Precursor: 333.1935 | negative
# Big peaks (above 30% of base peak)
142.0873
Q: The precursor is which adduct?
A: [M-H]-
Q: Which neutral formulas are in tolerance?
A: C17H26N4O3 (+0.9 ppm), C15H28F2N4S (+1.5 ppm), C17H26F4N2 (-7.3 ppm); 20 CHNOPSFCl formulas within 10 ppm
Q: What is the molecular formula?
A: C17H26N4O3
Q: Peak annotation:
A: 142.0873 C7H12NO2-
Q: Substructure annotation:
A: carboxylic acid; urea; piperidine; pyrazole
Q: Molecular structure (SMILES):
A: CC1CC(C(=O)O)CN(C(=O)NCc2c(C3CCC3)cnn2C)C1
Q: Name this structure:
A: 1-{[(4-cyclobutyl-1-methyl-1H-pyrazol-5-yl)methyl]carbamoyl}-5-methylpiperidine-3-carboxylic acid
Q: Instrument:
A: Bruker timsTOF Pro 2
Q: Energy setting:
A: 60 eV
Q: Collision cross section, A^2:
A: 192.3
